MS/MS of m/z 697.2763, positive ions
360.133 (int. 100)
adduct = [2M+Na]+
formula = C19H19N3O3
fragments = 360.133 C19H19N3NaO3+
instrument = Bruker timsTOF Pro 2
collision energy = 20 eV
ccs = 259.5
